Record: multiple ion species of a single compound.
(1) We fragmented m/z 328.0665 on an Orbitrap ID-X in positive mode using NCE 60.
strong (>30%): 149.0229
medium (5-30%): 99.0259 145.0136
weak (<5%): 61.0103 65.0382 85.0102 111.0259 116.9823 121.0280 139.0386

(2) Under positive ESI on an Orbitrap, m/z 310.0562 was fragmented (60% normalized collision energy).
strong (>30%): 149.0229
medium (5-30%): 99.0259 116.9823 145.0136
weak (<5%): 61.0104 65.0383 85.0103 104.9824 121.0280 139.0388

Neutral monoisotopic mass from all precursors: 327.0592 from 328.0665 as [M+H]+; 327.0595 from 310.0562 as [M+H-H2O]+.
What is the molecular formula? C14H17NO4S2. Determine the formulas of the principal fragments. from the [M+H-H2O]+ precursor, 149.0229 C8H5O3+; 145.0136 C6H9S2+; 116.9823 C4H5S2+; 99.0259 C5H7S+; 85.0103 C4H5S+. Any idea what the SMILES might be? O=C(NCC1(O)CSCCSC1)c1ccc2c(c1)OCO2.
